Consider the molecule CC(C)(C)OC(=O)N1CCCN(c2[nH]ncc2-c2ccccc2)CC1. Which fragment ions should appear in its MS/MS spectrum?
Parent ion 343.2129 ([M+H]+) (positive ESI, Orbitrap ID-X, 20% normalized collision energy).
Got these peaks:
- Dominant, > 30 %: 343.212
- Intermediate, 5–30 %: 72.080 / 181.096 / 181.133
